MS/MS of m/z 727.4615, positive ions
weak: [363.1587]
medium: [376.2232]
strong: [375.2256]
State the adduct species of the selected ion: [2M+Na]+. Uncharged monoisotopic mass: 352.2362. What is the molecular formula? C19H32N2O4. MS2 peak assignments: 375.2256 C19H32N2NaO4+. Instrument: Bruker timsTOF Pro 2. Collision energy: 20/40/60 eV combined.
